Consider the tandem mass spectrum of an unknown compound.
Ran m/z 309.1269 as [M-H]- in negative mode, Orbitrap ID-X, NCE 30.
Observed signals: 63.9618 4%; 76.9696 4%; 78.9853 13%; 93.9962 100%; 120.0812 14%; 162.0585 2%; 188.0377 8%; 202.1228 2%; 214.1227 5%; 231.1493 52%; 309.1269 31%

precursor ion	C15H21N2O3S-
formula	C15H22N2O3S
groups	amide, sulfonamide, benzene ring, piperidine
smiles	Cc1cc(C)cc(NC(=O)C2CCN(S(C)(=O)=O)CC2)c1
